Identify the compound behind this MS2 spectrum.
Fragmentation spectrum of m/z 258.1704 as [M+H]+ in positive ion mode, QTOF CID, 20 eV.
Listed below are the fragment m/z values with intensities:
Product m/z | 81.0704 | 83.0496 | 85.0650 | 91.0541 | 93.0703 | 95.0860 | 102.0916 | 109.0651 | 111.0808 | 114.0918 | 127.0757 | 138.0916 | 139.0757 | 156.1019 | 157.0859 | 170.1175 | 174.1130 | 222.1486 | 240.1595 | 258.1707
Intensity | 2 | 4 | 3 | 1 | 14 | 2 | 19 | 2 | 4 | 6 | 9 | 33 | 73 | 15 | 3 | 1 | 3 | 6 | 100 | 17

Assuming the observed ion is [M+H]+, M is 258.1704 - 1.0073 = 257.1631 Da.
How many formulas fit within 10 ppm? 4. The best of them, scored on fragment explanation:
C13H23NO4 +1.6 ppm, 96%
C14H19N5 -3.6 ppm, 6%
C14H24FNS +6.9 ppm, 6%
C11H20FN5O -8.0 ppm, 32%
C13H23NO4 is favoured by the fragmentation data (+1.6 ppm; RDBE 3).
My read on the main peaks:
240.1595 C13H22NO3+, loss of water (H2O)
222.1486 C13H20NO2+, loss of two waters (H4O2)
156.1019 C8H14NO2+, loss of C5H10O2
139.0757 C8H11O2+, loss of C5H13NO2
138.0916 C8H12NO+, loss of C5H12O3
127.0757 C7H11O2+, loss of C6H13NO2
114.0918 C6H12NO+, loss of C7H12O3
102.0916 C5H12NO+, loss of C8H12O3
93.0703 C7H9+, loss of C6H15NO4
Compound: 3-(2,2-dimethylpropanamido)-2-[(oxolan-3-yl)methyl]propanoic acid. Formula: C13H23NO4. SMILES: CC(C)(C)C(=O)NCC(CC1CCOC1)C(=O)O.
